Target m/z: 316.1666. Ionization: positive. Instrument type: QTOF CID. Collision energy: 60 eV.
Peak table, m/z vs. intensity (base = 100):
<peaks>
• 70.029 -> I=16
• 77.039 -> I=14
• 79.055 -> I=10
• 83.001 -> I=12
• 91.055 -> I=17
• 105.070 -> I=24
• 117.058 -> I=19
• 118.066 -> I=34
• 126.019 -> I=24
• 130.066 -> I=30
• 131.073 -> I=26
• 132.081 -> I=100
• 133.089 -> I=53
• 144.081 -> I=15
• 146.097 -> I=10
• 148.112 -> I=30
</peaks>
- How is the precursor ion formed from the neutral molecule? [M+H]+
- Composition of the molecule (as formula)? C17H21N3O3
- SMILES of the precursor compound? COc1cc(C(=O)N2CCN(c3cccc(C)c3C)CC2)on1
- Proposed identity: 1-(2,3-dimethylphenyl)-4-(3-methoxy-1,2-oxazole-5-carbonyl)piperazine
